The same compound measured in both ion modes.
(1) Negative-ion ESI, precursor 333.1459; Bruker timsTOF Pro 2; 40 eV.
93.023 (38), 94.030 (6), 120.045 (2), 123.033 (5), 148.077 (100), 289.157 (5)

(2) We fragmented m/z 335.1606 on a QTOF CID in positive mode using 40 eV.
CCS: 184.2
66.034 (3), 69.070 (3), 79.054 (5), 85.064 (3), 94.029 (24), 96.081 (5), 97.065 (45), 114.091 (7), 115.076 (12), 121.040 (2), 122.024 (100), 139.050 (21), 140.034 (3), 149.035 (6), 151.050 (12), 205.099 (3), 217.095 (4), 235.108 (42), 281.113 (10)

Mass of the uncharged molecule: 334.1532 from 333.1459 as [M-H]-; 334.1533 from 335.1606 as [M+H]+.
Question: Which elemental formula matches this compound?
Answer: C17H22N2O5
Question: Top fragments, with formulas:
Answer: from the [M+H]+ precursor, 235.108 C12H15N2O3+; 139.050 C6H7N2O2+; 122.024 C6H4NO2+; 97.065 C6H9O+; 94.029 C5H4NO+
Question: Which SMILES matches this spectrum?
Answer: C(NC(=O)c1ccnc(OC2CCC2)c1)(C(=O)O)C1CCCOC1
